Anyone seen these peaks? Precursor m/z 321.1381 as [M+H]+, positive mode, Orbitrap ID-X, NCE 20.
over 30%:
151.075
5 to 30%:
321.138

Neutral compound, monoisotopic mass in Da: 320.1307
Formula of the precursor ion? C15H21N4O2S+
Peak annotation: 151.075 C9H11O2+
Ion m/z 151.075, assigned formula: C9H11O2+
Loss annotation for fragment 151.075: C6H10N4S
Suggest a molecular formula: C15H20N4O2S
RDBE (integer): 8
Functional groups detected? methoxy; tertiary amine; benzene ring; piperazine
Proposed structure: c1c(OC)ccc(OC)c1CN1CCN(c2nncs2)CC1
